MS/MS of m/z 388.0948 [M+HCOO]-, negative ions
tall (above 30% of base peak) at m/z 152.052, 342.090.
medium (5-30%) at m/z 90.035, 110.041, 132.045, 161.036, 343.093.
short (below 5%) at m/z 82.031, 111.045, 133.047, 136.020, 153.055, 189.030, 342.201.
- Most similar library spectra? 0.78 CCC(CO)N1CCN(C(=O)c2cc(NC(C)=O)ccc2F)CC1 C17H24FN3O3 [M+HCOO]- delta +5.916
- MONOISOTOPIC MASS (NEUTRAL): 343.0968
- Which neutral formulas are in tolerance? C17H14FN3O4 (-0.7 ppm), C9H16ClF2N7O3 (-1.5 ppm), C10H14FN9O2S (-2.7 ppm), C11H23FN3O2PS2 (+3.7 ppm), C13H10FN9O2 (+7.1 ppm); 84 CHNOPSFCl formulas within 10 ppm
- Identify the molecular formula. C17H14FN3O4
- Connectivity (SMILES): CC(=O)Nc1ccc(F)c(C(=O)Nc2ccc3c(c2)oc(=O)n3C)c1
- Instrument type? Bruker timsTOF Pro 2
- Collision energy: 20/40/60 eV combined
- Collision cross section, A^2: 189.6
